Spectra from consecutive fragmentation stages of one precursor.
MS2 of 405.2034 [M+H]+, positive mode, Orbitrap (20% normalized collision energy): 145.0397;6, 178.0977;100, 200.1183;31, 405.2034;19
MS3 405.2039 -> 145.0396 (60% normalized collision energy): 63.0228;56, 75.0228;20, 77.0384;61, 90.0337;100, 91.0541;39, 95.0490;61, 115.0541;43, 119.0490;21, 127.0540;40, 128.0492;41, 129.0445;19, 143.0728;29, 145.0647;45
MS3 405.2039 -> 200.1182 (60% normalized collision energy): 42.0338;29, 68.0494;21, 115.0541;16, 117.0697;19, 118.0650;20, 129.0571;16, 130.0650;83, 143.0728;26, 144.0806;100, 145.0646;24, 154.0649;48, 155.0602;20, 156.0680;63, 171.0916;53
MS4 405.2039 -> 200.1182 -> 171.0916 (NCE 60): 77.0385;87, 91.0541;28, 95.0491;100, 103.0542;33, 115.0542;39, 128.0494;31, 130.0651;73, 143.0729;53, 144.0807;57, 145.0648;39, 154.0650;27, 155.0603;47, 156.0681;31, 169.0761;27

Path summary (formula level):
C22H25N6O2+ -(C14H20N4O)-> C8H5N2O+
C22H25N6O2+ -(C10H11N3O2)-> C12H14N3+ -(CH3N)-> C11H11N2+
formula: C22H24N6O2
smiles: Cn1nc2c(c1NC(=O)C(=O)N1CCc3c(cnn3-c3ccccc3)C1)CCCC2
